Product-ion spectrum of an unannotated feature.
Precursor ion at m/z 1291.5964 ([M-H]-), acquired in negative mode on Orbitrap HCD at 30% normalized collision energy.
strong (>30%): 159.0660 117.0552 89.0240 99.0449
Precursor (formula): C61H95O29-
Annotation, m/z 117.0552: C5H9O3-
Loss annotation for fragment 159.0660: C54H84O25
Provide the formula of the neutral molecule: C61H96O29
Assigned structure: CCC(C)(OC(C)=O)C(=O)OC1C(OC(C)=O)C2(CO)C(CC1(C)C)C1=CCC3C4(C)CCC(OC5OC(C(=O)O)C(O)C(OC6OCC(O)C(OC7OCC(O)C(O)C7O)C6O)C5OC5OC(CO)C(O)C(O)C5O)C(C)(C)C4CCC3(C)C1(C)C(O)C2O
